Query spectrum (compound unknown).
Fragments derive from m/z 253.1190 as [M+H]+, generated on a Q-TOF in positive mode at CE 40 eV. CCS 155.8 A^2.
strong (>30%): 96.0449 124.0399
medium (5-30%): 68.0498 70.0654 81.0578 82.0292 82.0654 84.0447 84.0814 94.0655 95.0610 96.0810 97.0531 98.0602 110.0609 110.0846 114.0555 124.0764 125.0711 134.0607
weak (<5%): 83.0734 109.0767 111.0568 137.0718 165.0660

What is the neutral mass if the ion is [M+H]+? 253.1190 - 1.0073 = 252.1117 Da.
Considering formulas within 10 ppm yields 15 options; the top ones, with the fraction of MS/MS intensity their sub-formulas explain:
C9H17FN2O5 -1.7 ppm, 35%
C12H16N2O4 +2.8 ppm, 99%
C10H18F2N2OS +3.7 ppm, 78%
C7H17ClN6O2 +6.2 ppm, 36%
C10H13FN6O -7.0 ppm, 82%
Fragment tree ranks C12H16N2O4 first (+2.8 ppm, RDBE 6).
Peak-by-peak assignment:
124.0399 C6H6NO2+, loss of C6H11NO2
114.0555 C5H8NO2+, loss of C7H9NO2
110.0609 C6H8NO+, loss of C6H9NO3
98.0602 C5H8NO+, loss of C7H9NO3
96.0449 C5H6NO+, loss of C7H11NO3
94.0655 C6H8N+, loss of C6H9NO4
68.0498 C4H6N+, loss of C8H11NO4
Hit: 3-[N-cyclopropyl-1-(2,4-dimethyl-1,3-oxazol-5-yl)formamido]propanoic acid, C12H16N2O4, Cc1nc(C)c(C(=O)N(CCC(=O)O)C2CC2)o1
